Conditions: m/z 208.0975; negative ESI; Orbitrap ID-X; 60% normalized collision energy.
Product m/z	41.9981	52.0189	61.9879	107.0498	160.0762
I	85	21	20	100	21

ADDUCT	[M-H]-
CANDIDATE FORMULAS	C9H17F2NS (-1.0 ppm), C11H15NO3 (-2.0 ppm), C6H16ClN5O (+2.1 ppm), C5H16N5O2P (+2.9 ppm)
FORMULA	C11H15NO3
FRAGMENTS	160.0762 C10H10NO-, 107.0498 C7H7O-, 52.0189 C3H2N-, 41.9981 CNO-
GROUPS	carboxylic acid, amide
SMILES	OC(=O)C1CC=CCC1C(=O)NC1CC1
